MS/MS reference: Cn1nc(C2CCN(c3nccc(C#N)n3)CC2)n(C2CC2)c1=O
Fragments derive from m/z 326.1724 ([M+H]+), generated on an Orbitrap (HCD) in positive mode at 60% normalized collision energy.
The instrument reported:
dominant: 122.0347 [C5H4N3O+] 131.0350 [C6H3N4+] 133.0507 [C6H5N4+] 159.0663 [C8H7N4+] 185.0820 [C10H9N4+]
intermediate: 41.0386 [C3H5+] 65.0384 [C5H5+] 112.0504 [C4H6N3O+] 121.0506 [C5H5N4+] 126.0661 [C5H8N3O+] 138.0660 [C6H8N3O+] 149.0455 152.0815 [C7H10N3O+] 187.0979 [C10H11N4+]
minor: 55.0541 [C4H7+] 95.0238 [C4H3N2O+] 95.0601 106.0397 [C5H4N3+] 166.0974 [C8H12N3O+]
